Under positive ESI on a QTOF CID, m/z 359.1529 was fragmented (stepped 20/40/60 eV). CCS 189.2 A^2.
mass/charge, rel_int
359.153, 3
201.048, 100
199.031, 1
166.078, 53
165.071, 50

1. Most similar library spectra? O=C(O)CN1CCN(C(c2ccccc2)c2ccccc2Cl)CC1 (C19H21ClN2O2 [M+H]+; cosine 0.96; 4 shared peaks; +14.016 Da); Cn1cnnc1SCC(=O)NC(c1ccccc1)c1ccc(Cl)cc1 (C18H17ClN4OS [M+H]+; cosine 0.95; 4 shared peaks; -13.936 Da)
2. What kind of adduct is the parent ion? [M+H]+
3. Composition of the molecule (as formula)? C20H23ClN2O2
4. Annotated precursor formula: C20H24ClN2O2+
5. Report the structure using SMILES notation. O=C(O)CCN1CCN(C(c2ccccc2)c2ccccc2Cl)CC1
